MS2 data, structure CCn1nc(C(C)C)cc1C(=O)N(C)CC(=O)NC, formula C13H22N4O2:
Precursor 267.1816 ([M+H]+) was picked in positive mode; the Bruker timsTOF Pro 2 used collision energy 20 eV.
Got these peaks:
S >30%: 165.1027 [C9H13N2O+] 208.1448 [C11H18N3O+] 236.1358
M 5-30%: 144.1037 237.1492 [C12H19N3O2+] 267.1824 [C13H23N4O2+]
W <5%: 101.0702 [C4H9N2O+] 151.1220 180.1140 [C9H14N3O+]
CCS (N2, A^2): 163.7
